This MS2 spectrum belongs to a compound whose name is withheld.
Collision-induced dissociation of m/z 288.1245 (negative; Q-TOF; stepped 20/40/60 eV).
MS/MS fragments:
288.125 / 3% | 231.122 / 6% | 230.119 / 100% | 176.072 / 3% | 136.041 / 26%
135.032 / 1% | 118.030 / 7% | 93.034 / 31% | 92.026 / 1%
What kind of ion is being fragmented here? [M-H]-
How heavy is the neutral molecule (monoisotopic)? 289.1314
Elemental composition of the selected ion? C16H18NO4-
Major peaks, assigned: 230.119 C14H16NO2-, 136.041 C7H6NO2-, 118.030 C7H4NO-, 93.034 C6H5O-
Neutral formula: C16H19NO4
IHD? 8
What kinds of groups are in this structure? carboxylic acid; amide; benzene ring
Can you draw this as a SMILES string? CC1(NC(=O)c2ccc(OCC(=O)O)cc2)CC=CCC1
